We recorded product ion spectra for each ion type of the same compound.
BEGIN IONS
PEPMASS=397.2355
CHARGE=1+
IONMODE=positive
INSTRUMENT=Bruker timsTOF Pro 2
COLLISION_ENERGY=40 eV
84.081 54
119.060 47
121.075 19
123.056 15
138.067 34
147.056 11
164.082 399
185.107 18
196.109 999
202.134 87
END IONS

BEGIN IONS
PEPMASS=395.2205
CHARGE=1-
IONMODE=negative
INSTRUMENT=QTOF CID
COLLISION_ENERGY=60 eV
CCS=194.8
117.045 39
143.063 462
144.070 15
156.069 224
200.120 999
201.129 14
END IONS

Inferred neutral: 396.2282 from 397.2355 as [M+H]+; 396.2278 from 395.2205 as [M-H]-
Q: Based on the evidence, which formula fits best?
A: C21H28N6O2
Q: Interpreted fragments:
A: from the [M+H]+ precursor, 202.134 C12H16N3+; 196.109 C9H14N3O2+; 164.082 C8H10N3O+; 119.060 C7H7N2+; 84.081 C5H10N+
Q: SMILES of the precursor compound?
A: COCCn1nc(C)c(NC(=O)N2CCC(c3c[nH]c4ncccc34)CC2)c1C
